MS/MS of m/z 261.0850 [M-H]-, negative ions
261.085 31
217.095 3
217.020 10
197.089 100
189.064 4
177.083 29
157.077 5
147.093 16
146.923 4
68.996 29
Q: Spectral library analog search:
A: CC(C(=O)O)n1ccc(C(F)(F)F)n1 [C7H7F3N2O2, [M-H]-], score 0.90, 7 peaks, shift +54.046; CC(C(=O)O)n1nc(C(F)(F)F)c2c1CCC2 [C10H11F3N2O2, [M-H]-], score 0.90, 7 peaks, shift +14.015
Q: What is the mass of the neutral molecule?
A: 262.0929
Q: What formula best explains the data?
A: C11H13F3N2O2
Q: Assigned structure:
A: CCC(C(=O)O)n1nc(C(F)(F)F)c2c1CCC2
Q: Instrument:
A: Orbitrap ID-X
Q: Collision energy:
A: 20% (normalized)
